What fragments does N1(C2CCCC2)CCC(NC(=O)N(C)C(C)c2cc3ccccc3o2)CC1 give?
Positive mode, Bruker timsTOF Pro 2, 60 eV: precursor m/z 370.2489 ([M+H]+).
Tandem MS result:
84.081 11 C5H10N+
91.055 16 C7H7+
115.055 47 C9H7+
117.071 63 C9H9+
127.055 12 C10H7+
127.088 5 C6H11N2O+
145.066 100 C10H9O+
152.144 5 C10H18N+
195.150 3 C11H19N2O+
